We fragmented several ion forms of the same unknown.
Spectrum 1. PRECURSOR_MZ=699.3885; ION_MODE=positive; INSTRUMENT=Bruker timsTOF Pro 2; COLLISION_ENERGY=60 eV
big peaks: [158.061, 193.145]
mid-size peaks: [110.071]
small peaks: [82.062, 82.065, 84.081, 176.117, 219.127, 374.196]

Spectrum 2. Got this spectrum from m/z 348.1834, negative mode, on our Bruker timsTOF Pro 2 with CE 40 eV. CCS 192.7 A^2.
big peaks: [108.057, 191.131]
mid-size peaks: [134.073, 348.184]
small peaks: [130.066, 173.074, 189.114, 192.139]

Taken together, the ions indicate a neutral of 349.1906 from 699.3885 as [2M+H]+, 349.1907 from 348.1834 as [M-H]-.
Formula: C20H23N5O
Fragments: from the [M-H]- precursor, 191.131 C10H15N4-; 134.073 C7H8N3-; 130.066 C9H8N-; 108.057 C5H6N3-
Smiles: Cc1ccc(NC2CCN(C(=O)c3c(C)[nH]c4ccccc34)CC2)nn1
